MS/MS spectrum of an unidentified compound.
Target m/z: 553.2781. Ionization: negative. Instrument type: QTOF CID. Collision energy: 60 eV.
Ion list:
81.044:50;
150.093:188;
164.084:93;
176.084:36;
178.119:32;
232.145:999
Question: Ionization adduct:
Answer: [2M-H]-
Question: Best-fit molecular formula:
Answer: C14H19N3O3
Question: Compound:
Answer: 2-[(cyclohept-4-en-1-yl)formamido]-2-(1-methyl-1H-pyrazol-5-yl)acetic acid
Question: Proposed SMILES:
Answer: C1=CCCC(C(=O)NC(C(=O)O)c2ccnn2C)CC1
